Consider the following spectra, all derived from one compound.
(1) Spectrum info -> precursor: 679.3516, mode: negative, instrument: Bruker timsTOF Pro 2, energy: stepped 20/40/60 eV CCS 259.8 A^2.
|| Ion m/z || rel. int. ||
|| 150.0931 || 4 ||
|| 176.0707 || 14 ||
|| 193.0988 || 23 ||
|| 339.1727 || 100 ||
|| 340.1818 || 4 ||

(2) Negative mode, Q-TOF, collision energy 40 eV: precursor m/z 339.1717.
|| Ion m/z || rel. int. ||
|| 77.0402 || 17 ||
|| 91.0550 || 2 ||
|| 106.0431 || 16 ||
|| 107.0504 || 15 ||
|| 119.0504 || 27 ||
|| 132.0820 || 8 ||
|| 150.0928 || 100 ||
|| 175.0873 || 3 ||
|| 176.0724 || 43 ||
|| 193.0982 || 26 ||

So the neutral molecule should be 340.1794 from 679.3516 as [2M-H]-, 340.1790 from 339.1717 as [M-H]-.
{"formula": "C20H24N2O3", "fragments": "from the [2M-H]- precursor, 339.1727 C20H23N2O3-, 193.0988 C10H13N2O2-, 176.0707 C10H10NO2-, 150.0931 C9H12NO-", "smiles": "O=C(NCCCc1ccc(O)cc1)NC1CCOC1c1ccccc1"}
